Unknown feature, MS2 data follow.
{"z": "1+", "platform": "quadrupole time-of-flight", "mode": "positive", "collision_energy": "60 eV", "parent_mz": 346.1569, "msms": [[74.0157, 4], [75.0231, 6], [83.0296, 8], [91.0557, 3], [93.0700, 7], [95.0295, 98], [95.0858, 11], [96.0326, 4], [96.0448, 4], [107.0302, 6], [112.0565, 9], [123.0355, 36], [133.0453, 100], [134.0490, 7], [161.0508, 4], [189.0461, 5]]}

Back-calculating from [M+H]+, 346.1569 - 1.0073 yields a neutral mass of 345.1496 Da.
formula_candidates=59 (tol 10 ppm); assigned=C18H20FN3O3; error=+2.2 ppm; rdbe=10
So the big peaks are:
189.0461 C10H6FN2O+, loss of C8H15NO2
161.0508 C9H6FN2+, loss of C9H15NO3
96.0448 C5H6NO+, loss of C13H15FN2O2
95.0858 C7H11+, loss of C11H10FN3O3
95.0295 C6H4F+, loss of C12H17N3O3
93.0700 C7H9+, loss of C11H12FN3O3
75.0231 C6H3+, loss of C12H18FN3O3
Assigned: 1-(2-fluorophenyl)-N-[(2-methyloxan-2-yl)methyl]-6-oxo-1,6-dihydropyridazine-3-carboxamide / C18H20FN3O3 / CC1(CNC(=O)c2ccc(=O)n(-c3ccccc3F)n2)CCCCO1
